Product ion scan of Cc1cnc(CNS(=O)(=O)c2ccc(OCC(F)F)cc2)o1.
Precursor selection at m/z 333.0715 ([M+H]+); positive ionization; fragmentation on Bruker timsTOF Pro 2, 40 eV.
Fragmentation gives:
83.0292 63
92.0259 55 C6H4O+
96.0445 999 C5H6NO+
109.0449 84 C7H6F+
111.0243 139
157.0463 184 C8H7F2O+
173.0416 105
185.0523 74
